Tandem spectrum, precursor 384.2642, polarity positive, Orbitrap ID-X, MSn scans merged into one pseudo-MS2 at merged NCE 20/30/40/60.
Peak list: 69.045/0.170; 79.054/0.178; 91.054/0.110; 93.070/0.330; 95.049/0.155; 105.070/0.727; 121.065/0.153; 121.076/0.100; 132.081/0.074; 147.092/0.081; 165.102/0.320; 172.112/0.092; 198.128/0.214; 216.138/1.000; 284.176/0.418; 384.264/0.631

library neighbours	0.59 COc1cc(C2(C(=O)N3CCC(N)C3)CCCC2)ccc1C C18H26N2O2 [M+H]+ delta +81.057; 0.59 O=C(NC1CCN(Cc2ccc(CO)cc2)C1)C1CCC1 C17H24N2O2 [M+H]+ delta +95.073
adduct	[M+H]+
formula	C23H33N3O2
precursor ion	C23H34N3O2+
fragments	284.176 C17H22N3O+; 216.138 C14H18NO+; 165.102 C9H13N2O+; 105.070 C8H9+; 93.070 C7H9+
smiles	OC1CC(Cn2cccn2)CC1NCc1ccccc1COC1CCCCC1
name	rac-(1R,2R)-2-[({2-[(cyclohexyloxy)methyl]phenyl}methyl)amino]-4-[(1H-pyrazol-1-yl)methyl]cyclopentan-1-ol
